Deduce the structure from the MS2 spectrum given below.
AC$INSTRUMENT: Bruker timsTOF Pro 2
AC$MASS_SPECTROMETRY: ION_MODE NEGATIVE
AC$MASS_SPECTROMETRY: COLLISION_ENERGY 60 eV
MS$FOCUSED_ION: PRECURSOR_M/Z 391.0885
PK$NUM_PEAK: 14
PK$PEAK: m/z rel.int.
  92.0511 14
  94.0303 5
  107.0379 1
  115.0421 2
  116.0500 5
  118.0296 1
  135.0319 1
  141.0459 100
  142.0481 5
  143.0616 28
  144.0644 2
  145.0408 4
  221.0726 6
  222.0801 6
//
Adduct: [M-H]-
Formula: C20H16N4O3S
Smiles: O=S(=O)(Nc1ccc(Oc2ccccn2)cc1)c1cnn(-c2ccccc2)c1
Name: 1-phenyl-N-[4-(pyridin-2-yloxy)phenyl]-1H-pyrazole-4-sulfonamide
